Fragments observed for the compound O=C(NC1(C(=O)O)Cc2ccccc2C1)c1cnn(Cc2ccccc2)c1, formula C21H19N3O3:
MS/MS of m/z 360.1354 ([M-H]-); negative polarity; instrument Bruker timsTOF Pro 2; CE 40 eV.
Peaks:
mass	Abundance	label
91.056	5	C7H7-
115.055	100	C9H7-
130.066	5	C9H8N-
140.050	3	C10H6N-
156.045	5	C10H6NO-
157.077	28	C10H9N2-
158.061	20	C10H8NO-
159.046	7	C10H7O2-
181.055	3
200.082	3	C11H10N3O-
224.083	9	C13H10N3O-
298.134	2	C20H16N3-
299.120	4	C20H15N2O-
314.130	20	C20H16N3O-
CCS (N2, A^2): 201.2
